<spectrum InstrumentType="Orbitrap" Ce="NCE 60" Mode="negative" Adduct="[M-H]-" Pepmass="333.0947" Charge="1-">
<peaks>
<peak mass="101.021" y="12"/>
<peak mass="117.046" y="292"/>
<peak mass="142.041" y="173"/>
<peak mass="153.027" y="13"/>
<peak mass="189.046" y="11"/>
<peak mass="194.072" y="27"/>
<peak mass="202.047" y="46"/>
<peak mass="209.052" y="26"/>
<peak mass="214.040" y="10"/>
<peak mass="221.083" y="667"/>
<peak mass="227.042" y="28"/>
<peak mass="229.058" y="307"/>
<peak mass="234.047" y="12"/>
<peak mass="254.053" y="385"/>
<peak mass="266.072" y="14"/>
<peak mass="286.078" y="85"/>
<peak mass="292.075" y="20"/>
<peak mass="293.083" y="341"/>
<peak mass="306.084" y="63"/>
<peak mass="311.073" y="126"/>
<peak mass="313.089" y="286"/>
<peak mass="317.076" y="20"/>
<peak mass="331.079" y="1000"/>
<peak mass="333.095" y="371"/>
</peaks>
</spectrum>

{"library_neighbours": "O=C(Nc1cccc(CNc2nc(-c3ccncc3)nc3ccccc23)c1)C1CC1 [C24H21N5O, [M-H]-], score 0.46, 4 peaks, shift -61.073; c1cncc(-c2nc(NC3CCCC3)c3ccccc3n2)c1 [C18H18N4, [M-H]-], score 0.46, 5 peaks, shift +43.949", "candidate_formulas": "C14H15FN6OS (+2.3 ppm), C19H12F2N4 (-3.1 ppm), C13H20ClFN4OS (-3.2 ppm), C14H18N6S2 (-4.4 ppm); 42 CHNOPSFCl formulas within 5 ppm", "formula": "C19H12F2N4", "fragments": "293.083 C19H9N4-, 254.053 C14H6F2N3-, 221.083 C13H9N4-", "groups": "aniline nitrogen; benzene ring; pyridine; pyrimidine; aryl fluoride", "smiles": "Fc1ccc(Nc2nc(-c3ccncc3)nc3ccccc23)cc1F"}
